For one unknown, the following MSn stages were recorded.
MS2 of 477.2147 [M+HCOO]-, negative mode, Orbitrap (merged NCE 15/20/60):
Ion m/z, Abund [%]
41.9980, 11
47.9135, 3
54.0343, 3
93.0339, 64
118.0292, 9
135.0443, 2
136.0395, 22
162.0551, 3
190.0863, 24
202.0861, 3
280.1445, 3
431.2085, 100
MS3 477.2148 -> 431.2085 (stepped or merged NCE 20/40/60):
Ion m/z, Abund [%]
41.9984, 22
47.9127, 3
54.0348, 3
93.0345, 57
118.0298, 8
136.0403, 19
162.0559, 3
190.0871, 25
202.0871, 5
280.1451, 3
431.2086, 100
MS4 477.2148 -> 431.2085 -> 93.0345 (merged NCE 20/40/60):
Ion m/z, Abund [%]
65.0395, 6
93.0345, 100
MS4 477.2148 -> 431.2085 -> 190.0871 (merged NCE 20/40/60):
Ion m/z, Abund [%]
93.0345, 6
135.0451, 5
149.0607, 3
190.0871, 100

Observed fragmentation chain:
C26H29N4O5- -(CH2O2)-> C25H27N4O3- -(C19H22N4O2)-> C6H5O-
C26H29N4O5- -(CH2O2)-> C25H27N4O3- -(C14H15N3O)-> C11H12NO2-
formula	C25H28N4O3
smiles	COc1ccccc1C(=O)NC1CCN(C(=O)c2cc(-c3ccc(C)cc3C)n[nH]2)CC1
